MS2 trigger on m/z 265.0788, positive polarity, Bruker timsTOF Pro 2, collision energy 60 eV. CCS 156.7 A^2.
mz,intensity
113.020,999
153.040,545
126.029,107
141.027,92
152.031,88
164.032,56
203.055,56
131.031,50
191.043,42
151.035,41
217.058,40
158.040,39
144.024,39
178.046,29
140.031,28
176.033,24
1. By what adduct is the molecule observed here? [M+H]+
2. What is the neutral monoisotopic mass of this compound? 264.0710
3. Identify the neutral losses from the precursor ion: C3H6O2 (C3H6O2 (methyl acetate or propionic acid)) to 191.043
4. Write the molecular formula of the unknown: C13H10F2N2O2
5. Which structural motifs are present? carboxylic acid, benzene ring, pyrazole, aryl fluoride
6. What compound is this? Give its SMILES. O=C(O)c1nn(-c2cc(F)cc(F)c2)c2c1CCC2
